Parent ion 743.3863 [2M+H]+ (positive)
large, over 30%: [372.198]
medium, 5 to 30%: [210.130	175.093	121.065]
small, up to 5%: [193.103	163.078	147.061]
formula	C22H26FNO3
precursor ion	C44H53F2N2O6+
groups	amide, methoxy, benzene ring, aryl fluoride
smiles	COc1ccc(CCC(=O)NCC2(c3cccc(F)c3)CCOCC2)cc1
instrument	Bruker timsTOF Pro 2
collision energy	20/40/60 eV combined
ccs	274.8
